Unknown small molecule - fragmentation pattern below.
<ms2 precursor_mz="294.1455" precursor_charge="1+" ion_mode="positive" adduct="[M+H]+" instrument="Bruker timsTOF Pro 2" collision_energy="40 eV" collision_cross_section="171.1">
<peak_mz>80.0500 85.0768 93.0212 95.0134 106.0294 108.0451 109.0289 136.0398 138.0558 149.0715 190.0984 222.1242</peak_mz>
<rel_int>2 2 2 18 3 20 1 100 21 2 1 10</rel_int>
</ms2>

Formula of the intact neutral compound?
C14H19N3O4
Identify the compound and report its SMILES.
N1(C(=O)OCC)CCN(C(=O)c2ccc(OC)nc2)CC1
